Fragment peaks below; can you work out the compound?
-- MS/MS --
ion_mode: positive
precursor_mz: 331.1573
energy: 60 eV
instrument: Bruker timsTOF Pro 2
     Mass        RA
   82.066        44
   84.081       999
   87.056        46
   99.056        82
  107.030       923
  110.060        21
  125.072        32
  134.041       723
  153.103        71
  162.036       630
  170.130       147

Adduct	[M+H]+
Formula	C17H19FN4O2
Groups	amide, urea, benzene ring, indole, piperidine, aryl fluoride
Smiles	O=C(c1cc2c(F)cccc2[nH]1)N1CCCC(N2CCNC2=O)C1
